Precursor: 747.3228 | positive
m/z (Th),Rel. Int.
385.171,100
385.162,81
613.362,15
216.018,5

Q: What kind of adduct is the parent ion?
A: [2M+Na]+
Q: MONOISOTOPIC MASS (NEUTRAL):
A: 362.1664
Q: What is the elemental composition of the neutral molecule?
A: C19H26N2O3S
Q: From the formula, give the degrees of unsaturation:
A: 8
Q: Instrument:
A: Bruker timsTOF Pro 2
Q: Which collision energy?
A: 60 eV
Q: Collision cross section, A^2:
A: 255.1
